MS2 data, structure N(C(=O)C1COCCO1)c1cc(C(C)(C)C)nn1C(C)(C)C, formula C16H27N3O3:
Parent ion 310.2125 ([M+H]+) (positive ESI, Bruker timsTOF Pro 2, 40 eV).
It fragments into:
{"productMz": [254.1508, 236.1395, 226.1548, 198.0888, 192.1139, 166.0977, 164.1181, 150.1029, 140.1187, 136.0511, 108.0561, 87.0442, 84.0557],
 "relInt": [0.220, 0.040, 0.022, 0.023, 0.041, 0.135, 0.023, 0.357, 1.000, 0.027, 0.026, 0.325, 0.118]}
